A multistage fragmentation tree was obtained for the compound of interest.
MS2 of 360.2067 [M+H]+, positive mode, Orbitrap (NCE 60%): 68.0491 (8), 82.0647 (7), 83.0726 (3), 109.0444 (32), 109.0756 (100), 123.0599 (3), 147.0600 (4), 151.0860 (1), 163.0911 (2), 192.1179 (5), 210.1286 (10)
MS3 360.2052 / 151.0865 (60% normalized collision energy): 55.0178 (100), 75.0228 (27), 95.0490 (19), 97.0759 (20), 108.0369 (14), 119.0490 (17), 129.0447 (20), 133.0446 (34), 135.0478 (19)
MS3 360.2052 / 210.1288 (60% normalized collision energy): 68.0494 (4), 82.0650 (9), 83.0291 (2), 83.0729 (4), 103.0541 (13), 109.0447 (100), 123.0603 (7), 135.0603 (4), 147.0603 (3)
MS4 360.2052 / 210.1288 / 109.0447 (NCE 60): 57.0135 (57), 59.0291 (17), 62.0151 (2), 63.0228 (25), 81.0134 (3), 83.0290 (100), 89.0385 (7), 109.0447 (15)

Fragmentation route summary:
C20H27FN3O2+, minus C12H16FNO gives C8H11N2O+
C20H27FN3O2+, minus C8H10N2O gives C12H17FNO+, minus C5H11NO gives C7H6F+
- What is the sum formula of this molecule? C20H26FN3O2
- What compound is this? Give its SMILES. Cc1n[nH]c(C)c1CCC(=O)N1CCC(CO)(Cc2ccc(F)cc2)C1
